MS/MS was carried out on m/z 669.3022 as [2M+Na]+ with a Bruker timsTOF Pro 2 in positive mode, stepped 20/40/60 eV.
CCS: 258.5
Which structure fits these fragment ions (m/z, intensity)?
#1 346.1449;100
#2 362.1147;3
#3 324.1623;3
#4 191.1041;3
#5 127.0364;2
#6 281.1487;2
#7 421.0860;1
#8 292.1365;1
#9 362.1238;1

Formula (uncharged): C15H19F2N5O
Fragment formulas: 346.1449 C15H19F2N5NaO+
RDBE: 8
Annotated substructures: methoxy, benzene ring, piperidine, aryl fluoride
Can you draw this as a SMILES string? COC1CCN(c2nnnn2Cc2cc(F)ccc2F)CC1C
